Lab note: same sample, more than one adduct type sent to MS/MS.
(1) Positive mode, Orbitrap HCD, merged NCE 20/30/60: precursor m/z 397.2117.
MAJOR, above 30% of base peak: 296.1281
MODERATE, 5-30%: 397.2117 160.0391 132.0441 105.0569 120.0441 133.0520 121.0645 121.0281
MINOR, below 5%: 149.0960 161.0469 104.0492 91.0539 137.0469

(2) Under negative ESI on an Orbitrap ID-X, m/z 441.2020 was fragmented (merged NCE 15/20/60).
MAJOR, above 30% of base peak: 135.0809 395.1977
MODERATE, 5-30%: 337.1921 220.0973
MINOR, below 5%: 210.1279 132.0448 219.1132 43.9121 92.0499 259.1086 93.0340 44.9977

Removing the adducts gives 396.2044 from 397.2117 as [M+H]+, 396.2038 from 441.2020 as [M+HCOO]-.
1. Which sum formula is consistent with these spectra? C23H28N2O4
2. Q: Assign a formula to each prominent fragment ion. from the [M+H]+ precursor, 296.1281 C18H18NO3+; 160.0391 C9H6NO2+; 132.0441 C8H6NO+; 120.0441 C7H6NO+; 105.0569 C7H7N+
3. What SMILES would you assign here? CC(C)c1ccccc1OCC(=O)Nc1ccc(C(=O)NCC2CCCO2)cc1
4. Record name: 4-{[(2-isopropylphenoxy)acetyl]amino}-N-(tetrahydro-2-furanylmethyl)benzamide
